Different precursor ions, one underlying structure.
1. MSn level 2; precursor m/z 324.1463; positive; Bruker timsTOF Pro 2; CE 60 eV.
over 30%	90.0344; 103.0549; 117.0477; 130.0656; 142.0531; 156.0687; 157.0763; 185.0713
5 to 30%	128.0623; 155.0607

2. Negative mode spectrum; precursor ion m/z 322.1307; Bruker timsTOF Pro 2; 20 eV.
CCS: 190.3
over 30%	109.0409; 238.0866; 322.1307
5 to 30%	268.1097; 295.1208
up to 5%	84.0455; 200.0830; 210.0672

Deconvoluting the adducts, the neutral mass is 323.1390 from 324.1463 as [M+H]+; 323.1380 from 322.1307 as [M-H]-.
Q: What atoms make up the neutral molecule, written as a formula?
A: C17H17N5O2
Q: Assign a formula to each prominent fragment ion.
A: from the [M+H]+ precursor, 185.0713 C11H9N2O+; 157.0763 C10H9N2+; 156.0687 C10H8N2+; 142.0531 C9H6N2+; 90.0344 C6H4N+
Q: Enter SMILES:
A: Cc1cnn(-c2ccc(C(=O)NCc3nnc(C4CC4)o3)cc2)c1
